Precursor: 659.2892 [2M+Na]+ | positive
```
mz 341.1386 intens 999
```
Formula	C16H19FN4O2
Precursor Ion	C32H38F2N8NaO4+
Fragments	341.1386 C16H19FN4NaO2+
Instrument	Bruker timsTOF Pro 2
Collision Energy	60 eV
Ccs	278.7
